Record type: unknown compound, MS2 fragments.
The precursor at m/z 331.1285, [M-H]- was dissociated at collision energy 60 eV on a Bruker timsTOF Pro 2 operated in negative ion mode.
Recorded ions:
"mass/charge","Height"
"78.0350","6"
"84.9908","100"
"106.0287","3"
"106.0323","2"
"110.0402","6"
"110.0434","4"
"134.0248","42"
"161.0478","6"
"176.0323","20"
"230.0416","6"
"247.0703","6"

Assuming [M-H]-, subtracting the adduct gives 331.1285 + 1.0073 = 332.1358 Da for the neutral.
There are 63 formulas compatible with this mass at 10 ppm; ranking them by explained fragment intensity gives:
C15H19F3N2O3 +3.0 ppm, 97%
C8H19F3N8OS +0.9 ppm, 83%
C10H20ClF3N6O +5.6 ppm, 80%
C9H20F3N6O2P +6.1 ppm, 76%
C13H24F3O4P -2.0 ppm, 64%
Best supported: C15H19F3N2O3, mass error +3.0 ppm, RDBE 6.
Consistent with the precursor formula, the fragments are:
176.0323 C7H5F3NO-, loss of C8H13NO2
161.0478 C9H7NO2-, loss of C6H11F3NO
134.0248 C7H4NO2-, loss of C8H14F3NO
84.9908 CF3O-, loss of C14H18N2O2
78.0350 C5H4N-, loss of C10H14F3NO3
Give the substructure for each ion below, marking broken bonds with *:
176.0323 *Nc1ccc(OC(F)(F)F)cc1
161.0478 *Oc1ccc(NC(=O)C(*)C)cc1
134.0248 *Oc1ccc(NC(*)=O)cc1
84.9908 *OC(F)(F)F
Match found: C15H19F3N2O3 / CC(C(=O)Nc1ccc(OC(F)(F)F)cc1)N1CCC(O)CC1
